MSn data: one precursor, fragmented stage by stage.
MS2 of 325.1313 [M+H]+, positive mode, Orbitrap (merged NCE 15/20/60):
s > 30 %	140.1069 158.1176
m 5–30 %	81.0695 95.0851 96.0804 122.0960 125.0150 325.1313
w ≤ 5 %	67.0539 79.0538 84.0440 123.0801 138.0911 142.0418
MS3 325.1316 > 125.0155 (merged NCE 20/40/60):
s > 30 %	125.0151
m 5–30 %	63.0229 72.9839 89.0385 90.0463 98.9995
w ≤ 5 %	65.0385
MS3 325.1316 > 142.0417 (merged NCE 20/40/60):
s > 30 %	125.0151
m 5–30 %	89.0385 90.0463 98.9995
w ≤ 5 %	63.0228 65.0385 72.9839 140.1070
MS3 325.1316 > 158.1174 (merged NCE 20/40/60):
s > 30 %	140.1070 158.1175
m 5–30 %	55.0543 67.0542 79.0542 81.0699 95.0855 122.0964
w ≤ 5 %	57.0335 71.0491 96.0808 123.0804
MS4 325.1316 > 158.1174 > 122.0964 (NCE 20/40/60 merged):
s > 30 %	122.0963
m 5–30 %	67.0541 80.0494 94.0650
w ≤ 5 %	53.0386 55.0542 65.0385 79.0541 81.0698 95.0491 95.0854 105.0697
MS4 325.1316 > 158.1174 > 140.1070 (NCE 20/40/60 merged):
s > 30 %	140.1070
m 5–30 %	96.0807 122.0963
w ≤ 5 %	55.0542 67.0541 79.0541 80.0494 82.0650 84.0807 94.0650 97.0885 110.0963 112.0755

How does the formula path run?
C16H22ClN2O3+ -(C9H16N2O3)-> C7H6Cl+
C16H22ClN2O3+ -(C9H13NO3)-> C7H9ClN+
C16H22ClN2O3+ -(C8H6ClNO)-> C8H16NO2+ -(H4O2)-> C8H12N+
C16H22ClN2O3+ -(C8H6ClNO)-> C8H16NO2+ -(H2O)-> C8H14NO+
FORMULA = C16H21ClN2O3
SMILES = O=C(O)CCC1CCCCN1C(=O)NCc1cccc(Cl)c1
